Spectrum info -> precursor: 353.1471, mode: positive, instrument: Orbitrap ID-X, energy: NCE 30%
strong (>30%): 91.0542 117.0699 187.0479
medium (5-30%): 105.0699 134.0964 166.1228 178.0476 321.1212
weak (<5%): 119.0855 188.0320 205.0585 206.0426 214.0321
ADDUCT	[M+H]+
FORMULA	C18H19F3N2O2
FRAGMENTS	321.1212 C17H16F3N2O+; 188.0320 C8H5F3NO+; 187.0479 C8H6F3N2+; 166.1228 C10H16NO+; 134.0964 C9H12N+; 117.0699 C9H9+; 105.0699 C8H9+; 91.0542 C7H7+
SMILES	C(C(=O)NC(COC)Cc1ccccc1)c1cccc(C(F)(F)F)n1
